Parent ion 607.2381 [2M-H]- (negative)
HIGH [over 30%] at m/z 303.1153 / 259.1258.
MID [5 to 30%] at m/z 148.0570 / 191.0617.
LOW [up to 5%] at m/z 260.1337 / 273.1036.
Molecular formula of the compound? C16H17FN2O3
Write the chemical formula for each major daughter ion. 303.1153 C16H16FN2O3-, 148.0570 C9H7FN-
Compound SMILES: N1(C(=O)c2cc3c(C)ccc(F)c3[nH]2)CCC(C)(C(=O)O)C1
Best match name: 1-(7-fluoro-4-methyl-1H-indole-2-carbonyl)-3-methylpyrrolidine-3-carboxylic acid
Which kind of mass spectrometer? Bruker timsTOF Pro 2
Energy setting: 20/40/60 eV combined
CCS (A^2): 232.2
